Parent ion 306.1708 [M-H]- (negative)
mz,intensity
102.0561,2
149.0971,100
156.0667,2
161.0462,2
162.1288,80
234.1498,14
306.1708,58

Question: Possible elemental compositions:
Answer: C17H25NO4 (-0.9 ppm), C12H26ClN5O2 (+1.9 ppm), C18H26FNS (+3.5 ppm); 9 CHNOPSFCl formulas within 5 ppm
Question: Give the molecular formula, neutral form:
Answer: C17H25NO4
Question: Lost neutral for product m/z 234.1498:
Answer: C3H4O2
Question: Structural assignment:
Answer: CC(Oc1cccc(C(C)(C)C)c1)C(=O)N(C)CCC(=O)O
Question: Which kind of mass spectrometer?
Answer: Orbitrap ID-X
Question: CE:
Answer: 20% (normalized)
